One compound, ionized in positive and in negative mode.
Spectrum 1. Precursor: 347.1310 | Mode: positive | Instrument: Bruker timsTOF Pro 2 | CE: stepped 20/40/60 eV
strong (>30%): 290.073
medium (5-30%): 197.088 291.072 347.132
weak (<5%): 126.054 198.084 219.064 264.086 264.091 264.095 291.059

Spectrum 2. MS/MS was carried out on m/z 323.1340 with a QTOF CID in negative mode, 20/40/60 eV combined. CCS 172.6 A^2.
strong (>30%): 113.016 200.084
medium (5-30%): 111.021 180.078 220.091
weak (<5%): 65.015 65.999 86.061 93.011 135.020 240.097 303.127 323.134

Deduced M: 324.1418 from 347.1310 as [M+Na]+; 324.1413 from 323.1340 as [M-H]-.
Formula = C12H19F3N4O3
Fragments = from the [M-H]- precursor, 303.127 C12H17F2N4O3-, 220.091 C8H12F2N3O2-, 200.084 C8H11FN3O2-, 180.078 C8H10N3O2-, 135.020 C6H3N2O2-
Smiles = O=C(CN(CC(=O)NC(=O)NC1CC1)CC(F)(F)F)N(C)C
